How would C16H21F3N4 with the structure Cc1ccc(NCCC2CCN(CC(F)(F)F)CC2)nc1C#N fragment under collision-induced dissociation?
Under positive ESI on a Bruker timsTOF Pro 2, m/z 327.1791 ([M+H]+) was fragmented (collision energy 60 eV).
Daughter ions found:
| m/z | rel. int. | ion |
|---|---|---|
| 146.0723 | 999 | C8H8N3+ |
| 117.0451 | 786 | C7H5N2+ |
| 110.0216 | 772 | C3H3F3N+ |
| 112.0372 | 699 | C3H5F3N+ |
| 92.0308 | 523 | C3H4F2N+ |
| 138.0531 | 487 | C5H7F3N+ |
| 126.0531 | 448 | C4H7F3N+ |
| 90.0341 | 322 | C6H4N+ |
| 194.1155 | 222 | C9H15F3N+ |
| 83.0107 | 221 | C2H2F3+ |
| 166.0852 | 183 | C7H11F3N+ |
| 134.0722 | 157 | C7H8N3+ |
Ion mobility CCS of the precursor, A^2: 165.8
